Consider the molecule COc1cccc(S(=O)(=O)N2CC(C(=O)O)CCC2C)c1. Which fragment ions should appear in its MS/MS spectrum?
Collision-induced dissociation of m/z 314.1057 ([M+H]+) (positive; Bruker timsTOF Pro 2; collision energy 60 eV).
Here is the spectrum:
strong (>30%): 77.0389 92.0260 107.0497
medium (5-30%): 79.0548 82.0654 110.0604 128.0713
